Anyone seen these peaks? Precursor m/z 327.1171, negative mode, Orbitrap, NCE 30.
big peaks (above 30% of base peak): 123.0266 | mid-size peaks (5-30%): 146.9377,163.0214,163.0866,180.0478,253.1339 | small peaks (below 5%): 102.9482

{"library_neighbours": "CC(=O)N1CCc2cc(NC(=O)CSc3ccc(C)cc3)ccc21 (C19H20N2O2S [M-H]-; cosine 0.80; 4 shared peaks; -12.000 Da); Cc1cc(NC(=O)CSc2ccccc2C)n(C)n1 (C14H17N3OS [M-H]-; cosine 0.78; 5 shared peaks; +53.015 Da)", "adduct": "[M-H]-", "candidate_formulas": "C18H20N2O2S (-0.5 ppm), C12H19F3N2O5 (-0.7 ppm), C10H24N4O4S2 (+1.5 ppm), C15H18F2N2O4 (+2.8 ppm); 28 CHNOPSFCl formulas within 5 ppm", "formula": "C18H20N2O2S", "fragments": "180.0478 C9H10NOS-, 163.0866 C9H11N2O-, 163.0214 C9H7OS-, 123.0266 C7H7S-", "groups": "amide; methoxy; thioether; benzene ring", "name": "N'-(3-methoxy-4-methylbenzylidene)-2-[(2-methylphenyl)sulfanyl]acetohydrazide", "smiles": "COc1cc(C=NNC(=O)CSc2ccccc2C)ccc1C"}
